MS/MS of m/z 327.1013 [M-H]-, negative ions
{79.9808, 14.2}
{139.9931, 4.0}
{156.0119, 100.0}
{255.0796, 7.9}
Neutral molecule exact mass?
328.1093
Deduce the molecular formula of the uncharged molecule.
C14H20N2O5S
Common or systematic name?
3-[N-(2-methylpropyl)-1-(4-sulfamoylphenyl)formamido]propanoic acid
Putative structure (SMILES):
CC(C)CN(CCC(=O)O)C(=O)c1ccc(S(N)(=O)=O)cc1
Which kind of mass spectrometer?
Bruker timsTOF Pro 2
CE:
40 eV
CCS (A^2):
170.2
